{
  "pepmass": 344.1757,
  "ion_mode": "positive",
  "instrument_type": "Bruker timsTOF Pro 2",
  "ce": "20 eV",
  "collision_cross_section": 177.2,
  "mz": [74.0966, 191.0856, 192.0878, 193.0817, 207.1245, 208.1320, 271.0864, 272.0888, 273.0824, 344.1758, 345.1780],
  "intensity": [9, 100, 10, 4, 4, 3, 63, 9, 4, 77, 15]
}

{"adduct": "[M+H]+", "candidate_formulas": "C22H21N3O (-0.1 ppm), C14H25N5O3S (+1.8 ppm), C13H30ClN3O3S (-3.5 ppm); 44 CHNOPSFCl formulas within 10 ppm", "formula": "C14H25N5O3S", "fragments": "271.0864 C10H15N4O3S+; 207.1245 C10H15N4O+; 191.0856 C7H15N2O2S+; 74.0966 C4H12N+", "rdbe": "5", "smiles": "CCN(CC)S(=O)(=O)NC1CCCN(c2ccnn2CC)C1=O"}
